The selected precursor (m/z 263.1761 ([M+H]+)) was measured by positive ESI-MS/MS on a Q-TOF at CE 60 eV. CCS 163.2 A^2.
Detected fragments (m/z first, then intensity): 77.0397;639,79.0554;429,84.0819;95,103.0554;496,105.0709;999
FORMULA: C15H22N2O2
SMILES: C(=O)(NC(C)c1ccccc1)N1CCC(OC)CC1
